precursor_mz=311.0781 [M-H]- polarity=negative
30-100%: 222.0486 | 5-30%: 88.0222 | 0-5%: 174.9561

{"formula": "C13H14F2N4OS", "smiles": "CC(C(N)=S)C(O)(Cn1cncn1)c1cc(F)ccc1F", "instrument": "Orbitrap ID-X", "collision_energy": "NCE 15"}
